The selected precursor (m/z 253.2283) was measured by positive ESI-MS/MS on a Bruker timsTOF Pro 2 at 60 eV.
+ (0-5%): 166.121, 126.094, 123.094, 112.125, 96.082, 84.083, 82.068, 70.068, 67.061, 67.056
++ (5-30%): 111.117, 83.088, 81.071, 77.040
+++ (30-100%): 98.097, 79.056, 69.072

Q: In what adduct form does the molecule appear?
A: [M+H]+
Q: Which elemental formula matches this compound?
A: C15H28N2O
Q: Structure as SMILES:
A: CC1CCC(C)(C(=O)NCC2CCCCN2)CC1
